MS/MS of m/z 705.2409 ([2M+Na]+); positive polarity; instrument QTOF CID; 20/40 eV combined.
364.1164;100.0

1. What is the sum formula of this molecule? C19H19NO5
